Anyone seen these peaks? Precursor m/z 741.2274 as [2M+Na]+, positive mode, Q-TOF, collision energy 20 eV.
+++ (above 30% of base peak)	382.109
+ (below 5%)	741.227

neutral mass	359.1191
formula	C19H21NO4S
